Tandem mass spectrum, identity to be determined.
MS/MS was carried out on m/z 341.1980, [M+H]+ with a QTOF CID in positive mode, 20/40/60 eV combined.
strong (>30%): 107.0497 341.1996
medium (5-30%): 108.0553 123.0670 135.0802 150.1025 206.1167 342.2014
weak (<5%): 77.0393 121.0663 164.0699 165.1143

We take [M+H]+, so the intact neutral weighs 341.1980 - 1.0073 = 340.1907 Da.
Formula: C19H24N4O2, +2.3 ppm, RDBE 10 (one of 37 candidates at 10 ppm).
Assigned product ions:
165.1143 C8H13N4+, loss of C11H12O2
135.0802 C9H11O+, loss of C10H14N4O
123.0670 C5H7N4+, loss of C14H18O2
121.0663 C8H9O+, loss of C11H16N4O
107.0497 C7H7O+, loss of C12H18N4O; hydroxybenzyl
77.0393 C6H5+, loss of C13H20N4O2; phenyl
Final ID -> CCOc1ccc(CCc2nc(-c3cn(C)nc3C(C)C)no2)cc1 | C19H24N4O2
